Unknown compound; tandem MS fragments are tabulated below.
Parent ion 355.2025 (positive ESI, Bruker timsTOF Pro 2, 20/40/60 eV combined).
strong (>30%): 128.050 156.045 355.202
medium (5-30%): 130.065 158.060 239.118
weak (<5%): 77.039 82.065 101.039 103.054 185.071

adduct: [M+H]+
formula: C21H26N2O3
name: 3-{4-[(oxan-2-yl)methoxy]piperidine-1-carbonyl}quinoline
smiles: O=C(c1cnc2ccccc2c1)N1CCC(OCC2CCCCO2)CC1
